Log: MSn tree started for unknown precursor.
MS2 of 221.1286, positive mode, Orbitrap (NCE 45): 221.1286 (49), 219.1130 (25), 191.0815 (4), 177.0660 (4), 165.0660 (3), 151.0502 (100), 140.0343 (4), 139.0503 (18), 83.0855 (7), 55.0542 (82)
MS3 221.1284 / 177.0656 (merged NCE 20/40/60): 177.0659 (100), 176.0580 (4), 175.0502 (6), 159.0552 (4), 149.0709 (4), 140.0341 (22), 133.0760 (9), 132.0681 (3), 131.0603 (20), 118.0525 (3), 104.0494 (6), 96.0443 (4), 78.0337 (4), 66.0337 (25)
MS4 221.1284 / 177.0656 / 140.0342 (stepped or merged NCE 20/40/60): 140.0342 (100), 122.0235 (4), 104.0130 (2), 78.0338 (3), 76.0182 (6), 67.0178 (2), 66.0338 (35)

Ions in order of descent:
C12H17N2O2+, minus C3H8 gives C9H9N2O2+
Question: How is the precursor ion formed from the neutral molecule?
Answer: [M+H]+
Question: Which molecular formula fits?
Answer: C12H16N2O2
Question: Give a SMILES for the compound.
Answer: CC1CCCN(c2cc(C(=O)O)ccn2)C1
